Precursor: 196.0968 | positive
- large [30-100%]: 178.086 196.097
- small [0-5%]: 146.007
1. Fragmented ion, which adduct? [M+H]+
2. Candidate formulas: C10H13NO3 (-0.1 ppm), C8H15F2NS (+1.0 ppm), C5H14ClN5O (+4.3 ppm)
3. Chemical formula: C10H13NO3
4. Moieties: carboxylic acid; pyridine
5. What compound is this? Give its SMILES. C(=O)(O)c1c(C)cc(C)n(CC)c1=O
6. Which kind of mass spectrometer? Orbitrap ID-X
7. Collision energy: 15% (normalized)
